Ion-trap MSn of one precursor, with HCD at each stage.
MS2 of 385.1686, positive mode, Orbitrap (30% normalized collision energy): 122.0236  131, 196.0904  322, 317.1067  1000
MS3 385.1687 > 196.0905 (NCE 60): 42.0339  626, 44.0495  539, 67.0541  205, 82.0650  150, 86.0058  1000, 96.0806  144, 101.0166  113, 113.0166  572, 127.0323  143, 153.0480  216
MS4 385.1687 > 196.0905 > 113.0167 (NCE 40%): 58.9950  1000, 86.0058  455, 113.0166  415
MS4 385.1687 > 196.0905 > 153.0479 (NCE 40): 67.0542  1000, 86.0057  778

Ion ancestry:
C20H25N4O2S+ -(C11H11NO2)-> C9H14N3S+ -(C5H9N)-> C4H5N2S+
C20H25N4O2S+ -(C11H11NO2)-> C9H14N3S+ -(C2H5N)-> C7H9N2S+
- Note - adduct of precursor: [M+H]+
- Give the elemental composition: C20H24N4O2S
- Output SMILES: O=C(c1ccc(OC2CCCC2)nc1)N1CC2CN(c3nccs3)CC2C1
- Identify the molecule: 2-(cyclopentyloxy)-5-[5-(1,3-thiazol-2-yl)-octahydropyrrolo[3,4-c]pyrrole-2-carbonyl]pyridine
